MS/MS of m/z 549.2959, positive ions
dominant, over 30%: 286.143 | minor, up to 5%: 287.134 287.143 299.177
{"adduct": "[2M+Na]+", "formula": "C15H21NO3", "precursor_ion": "C30H42N2NaO6+", "instrument": "Bruker timsTOF Pro 2", "collision_energy": "40 eV", "ccs": "231.4"}
